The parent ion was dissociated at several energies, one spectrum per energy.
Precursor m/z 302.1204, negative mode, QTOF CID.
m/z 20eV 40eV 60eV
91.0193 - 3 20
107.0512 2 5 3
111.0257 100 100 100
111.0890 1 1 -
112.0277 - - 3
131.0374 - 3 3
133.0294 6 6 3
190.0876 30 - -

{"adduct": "[M-H]-", "fragments": "190.0876 C11H12NO2-, 111.0257 C6H4FO-, 91.0193 C6H3O-", "formula": "C17H18FNO3", "smiles": "CC(CNC(=O)Cc1ccccc1O)Oc1ccccc1F"}
